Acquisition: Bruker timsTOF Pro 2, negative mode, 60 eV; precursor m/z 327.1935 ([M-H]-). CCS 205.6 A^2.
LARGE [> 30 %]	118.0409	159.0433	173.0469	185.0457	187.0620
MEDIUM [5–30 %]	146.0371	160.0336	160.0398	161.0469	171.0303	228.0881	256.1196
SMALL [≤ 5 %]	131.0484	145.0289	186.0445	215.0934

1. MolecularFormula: C17H24N6O
2. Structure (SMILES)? CN1CCCC(N2CCN(c3nccc4c(=O)[nH]cnc34)CC2)C1
3. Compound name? 8-[4-(1-methylpiperidin-3-yl)piperazin-1-yl]-3H,4H-pyrido[3,4-d]pyrimidin-4-one
